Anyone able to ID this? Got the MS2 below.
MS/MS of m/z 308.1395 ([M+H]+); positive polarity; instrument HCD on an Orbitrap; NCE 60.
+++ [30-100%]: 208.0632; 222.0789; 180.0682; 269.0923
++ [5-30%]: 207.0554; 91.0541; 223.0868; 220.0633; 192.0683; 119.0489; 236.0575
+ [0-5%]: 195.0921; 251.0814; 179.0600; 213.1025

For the [M+H]+ case the neutral comes to 308.1395 - 1.0073 = 307.1322 Da.
Of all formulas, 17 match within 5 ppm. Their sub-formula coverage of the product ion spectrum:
C18H17N3O2 +0.5 ppm, 85%
C11H22F4NO2P -0.7 ppm, 61%
C10H18F5N3O2 +1.0 ppm, 65%
C13H18ClN7 +3.3 ppm, 68%
Fragment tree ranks C18H17N3O2 first (+0.5 ppm, RDBE 12).
Fragments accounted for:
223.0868 C14H11N2O+, loss of C4H7NO
222.0789 C14H10N2O+, loss of C4H8NO
220.0633 C14H8N2O+, loss of C4H10NO
208.0632 C13H8N2O+, loss of C5H10NO
207.0554 C13H7N2O+, loss of C5H11NO
180.0682 C12H8N2+, loss of C6H10NO2
91.0541 C7H7+, loss of C11H11N3O2
Taken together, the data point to COc1ccc(-c2c(C(=O)NC3CC3)nc3ccccn23)cc1 (C18H17N3O2).
